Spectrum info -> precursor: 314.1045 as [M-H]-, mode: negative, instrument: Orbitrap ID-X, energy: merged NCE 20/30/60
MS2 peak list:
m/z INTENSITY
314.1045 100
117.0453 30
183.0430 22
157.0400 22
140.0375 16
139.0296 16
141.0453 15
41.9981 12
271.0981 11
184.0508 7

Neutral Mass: 315.1120
Precursor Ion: C18H12N5O-
Fragments: 184.0508 C10H6N3O-; 183.0430 C10H5N3O-; 117.0453 C7H5N2-
Formula: C18H13N5O
Rdbe: 15
Groups: benzene ring; indole; imidazole
Smiles: c1cc(-c2nc(Cn3cnc4ccccc43)no2)c2[nH]ccc2c1
